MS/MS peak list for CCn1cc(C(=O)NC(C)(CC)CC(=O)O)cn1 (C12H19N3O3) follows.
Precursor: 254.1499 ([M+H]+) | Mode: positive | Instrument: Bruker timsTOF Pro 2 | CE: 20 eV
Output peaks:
+++ over 30%	123.056 [C6H7N2O+] 140.083 [C6H10N3O+] 254.150 [C12H20N3O3+]
++ 5 to 30%	95.025 [C4H3N2O+] 97.065 [C6H9O+] 97.076 [C5H9N2+] 141.067 194.131 [C10H16N3O+]
+ up to 5%	72.081 [C4H10N+] 73.065 [C4H9O+] 114.093 [C6H12NO+]
CCS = 163.6
